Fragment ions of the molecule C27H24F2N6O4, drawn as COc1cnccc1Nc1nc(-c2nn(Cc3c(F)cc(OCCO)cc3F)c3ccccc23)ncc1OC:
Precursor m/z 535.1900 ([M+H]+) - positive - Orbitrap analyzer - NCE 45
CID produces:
**strong (30-100%)** 143.0302 [C7H5F2O+]
**medium (5-30%)** 81.0696 187.0566 [C9H9F2O2+]
**weak (0-5%)** 294.1243
